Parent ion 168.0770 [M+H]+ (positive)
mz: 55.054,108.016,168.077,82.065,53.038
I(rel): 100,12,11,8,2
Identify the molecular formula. C7H9N3O2
Precursor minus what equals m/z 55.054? C3H3N3O2
Give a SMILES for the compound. O=C(O)c1cn(C2CCC2)nn1
MS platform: Orbitrap ID-X
Which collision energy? 30% (normalized)
